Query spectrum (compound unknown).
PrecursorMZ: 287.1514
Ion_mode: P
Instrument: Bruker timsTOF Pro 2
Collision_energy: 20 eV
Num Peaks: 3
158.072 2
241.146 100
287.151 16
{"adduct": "[M+H]+", "formula": "C15H18N4O2", "smiles": "CC1(C(=O)O)CCCN1Cc1ncn(-c2ccccc2)n1"}
